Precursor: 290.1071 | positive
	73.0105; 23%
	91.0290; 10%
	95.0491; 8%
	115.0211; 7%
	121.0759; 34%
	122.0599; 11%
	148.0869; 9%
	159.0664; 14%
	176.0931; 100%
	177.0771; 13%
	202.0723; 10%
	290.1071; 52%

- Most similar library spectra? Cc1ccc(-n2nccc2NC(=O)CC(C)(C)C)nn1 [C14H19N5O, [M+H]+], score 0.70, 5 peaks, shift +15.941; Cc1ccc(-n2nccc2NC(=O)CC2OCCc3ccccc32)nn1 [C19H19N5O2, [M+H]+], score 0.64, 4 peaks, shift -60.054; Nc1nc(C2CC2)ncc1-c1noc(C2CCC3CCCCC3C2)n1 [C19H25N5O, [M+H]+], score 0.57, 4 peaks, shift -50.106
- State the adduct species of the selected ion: [M+H]+
- Formulas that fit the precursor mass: C13H15N5OS (+0.3 ppm), C14H21Cl2NO (-0.7 ppm), C8H15F4N5S (+4.8 ppm); 18 CHNOPSFCl formulas within 5 ppm
- Which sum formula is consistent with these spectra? C13H15N5OS
- Main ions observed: 176.0931 C8H10N5+, 159.0664 C8H7N4+, 121.0759 C7H9N2+, 91.0290 C5H3N2+, 73.0105 C3H5S+
- Inferred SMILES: Cc1nc(-c2ccnc(NC(=O)CC3CSC3)c2)n[nH]1
- MS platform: Orbitrap ID-X, MSn scans merged into one pseudo-MS2
- Collision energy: merged NCE 20/40/45/60
